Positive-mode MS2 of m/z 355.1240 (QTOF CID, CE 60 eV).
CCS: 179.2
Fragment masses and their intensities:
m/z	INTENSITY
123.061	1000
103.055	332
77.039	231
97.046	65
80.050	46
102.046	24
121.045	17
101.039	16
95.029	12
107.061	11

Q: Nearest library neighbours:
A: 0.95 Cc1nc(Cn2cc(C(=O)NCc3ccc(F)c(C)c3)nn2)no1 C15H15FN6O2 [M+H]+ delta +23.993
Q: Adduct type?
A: [M+H]+
Q: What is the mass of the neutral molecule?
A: 354.1162
Q: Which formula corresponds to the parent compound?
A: C15H19FN4O3S
Q: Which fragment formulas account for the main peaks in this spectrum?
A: 123.061 C8H8F+; 103.055 C8H7+; 97.046 C6H6F+; 80.050 C5H6N+; 77.039 C6H5+
Q: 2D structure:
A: COC1CN(S(=O)(=O)Cc2ccc(C)cc2F)CC1c1c[nH]nn1
